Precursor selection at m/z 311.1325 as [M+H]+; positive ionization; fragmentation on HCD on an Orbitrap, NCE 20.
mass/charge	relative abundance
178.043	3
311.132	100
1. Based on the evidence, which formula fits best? C17H18N4S
2. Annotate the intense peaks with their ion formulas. 178.043 C8H8N3S+
3. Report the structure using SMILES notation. c1ccc(C)cc1N1CCN(c2ncnc3ccsc23)CC1
